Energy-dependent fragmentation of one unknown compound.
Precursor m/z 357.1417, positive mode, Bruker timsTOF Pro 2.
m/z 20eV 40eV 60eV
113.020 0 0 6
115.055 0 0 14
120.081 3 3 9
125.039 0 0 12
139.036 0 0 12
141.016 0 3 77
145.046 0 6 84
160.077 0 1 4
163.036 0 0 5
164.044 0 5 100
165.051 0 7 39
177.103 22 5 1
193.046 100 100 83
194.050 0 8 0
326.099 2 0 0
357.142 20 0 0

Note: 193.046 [C11H7F2O+] is the top peak at low CE, replaced by 164.044 [C10H6F2+] once the energy is high.
Question: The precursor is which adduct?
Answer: [M+H]+
Question: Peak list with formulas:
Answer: 193.046 C11H7F2O+; 165.051 C10H7F2+; 164.044 C10H6F2+
Question: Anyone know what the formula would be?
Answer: C20H18F2N2O2
Question: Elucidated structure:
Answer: CNC(=O)c1cccc(NCc2ccc(-c3c(F)cccc3F)o2)c1C
